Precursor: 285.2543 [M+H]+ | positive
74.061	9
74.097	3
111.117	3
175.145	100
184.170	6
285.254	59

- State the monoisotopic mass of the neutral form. 284.2464
- Formula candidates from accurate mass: C16H32N2O2 (+2.3 ppm)
- Proposed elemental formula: C16H32N2O2
- Assign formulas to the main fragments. 184.170 C11H22NO+; 175.145 C8H19N2O2+; 74.097 C4H12N+; 74.061 C3H8NO+
- Identify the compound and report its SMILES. CC(C)CNC(=O)CN(CCO)C(C)C1CCCCC1
- Instrument: Bruker timsTOF Pro 2
- Collision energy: 20 eV
- Collision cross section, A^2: 175.5
